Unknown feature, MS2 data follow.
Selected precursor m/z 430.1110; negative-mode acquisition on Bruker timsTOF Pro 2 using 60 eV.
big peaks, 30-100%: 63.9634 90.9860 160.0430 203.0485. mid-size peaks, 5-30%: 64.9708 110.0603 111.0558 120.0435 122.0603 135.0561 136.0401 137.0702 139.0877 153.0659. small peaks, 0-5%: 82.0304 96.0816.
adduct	[M+HCOO]-
neutral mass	385.1108
precursor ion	C17H21FN3O7S-
fragments	160.0430 C6H10NO2S-; 139.0877 C7H11N2O-; 122.0603 C7H8NO-; 90.9860 C2H3O2S-; 63.9634 O2S-
formula	C16H20FN3O5S
groups	amide, methoxy, urea, benzene ring, aryl fluoride
smiles	COc1ccc(CNC(=O)N2CC3(C2)C(C(N)=O)CCS3(=O)=O)c(F)c1
